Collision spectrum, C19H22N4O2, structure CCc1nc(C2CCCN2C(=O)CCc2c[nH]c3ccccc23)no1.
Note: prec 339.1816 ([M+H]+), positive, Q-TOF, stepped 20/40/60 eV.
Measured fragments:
70.066 (14, C4H8N+), 103.055 (3), 130.066 (100, C9H8N+), 168.114 (58, C8H14N3O+), 172.077 (5, C11H10NO+), 339.182 (26, C19H23N4O2+)
CCS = 174.6
